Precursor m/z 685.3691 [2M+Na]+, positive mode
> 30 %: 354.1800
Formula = C18H25N3O3
Instrument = Bruker timsTOF Pro 2
Collision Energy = 20 eV
Ccs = 252.4
